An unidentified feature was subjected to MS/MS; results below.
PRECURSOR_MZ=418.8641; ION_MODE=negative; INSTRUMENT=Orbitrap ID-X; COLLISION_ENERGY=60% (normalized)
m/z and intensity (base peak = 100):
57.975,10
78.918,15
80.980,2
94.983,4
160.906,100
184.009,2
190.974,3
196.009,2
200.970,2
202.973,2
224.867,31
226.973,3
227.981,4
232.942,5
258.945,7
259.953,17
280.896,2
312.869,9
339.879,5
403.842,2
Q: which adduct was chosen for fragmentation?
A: [M-H]-
Q: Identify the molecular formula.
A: C12H9BrN2O2S4
Q: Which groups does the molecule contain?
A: aniline nitrogen; sulfonamide; thioether; benzene ring; thiophene; thiazole; aryl bromide
Q: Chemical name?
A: Cyto6H6
Q: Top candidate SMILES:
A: CSc1nc2ccc(NS(=O)(=O)c3ccc(Br)s3)cc2s1
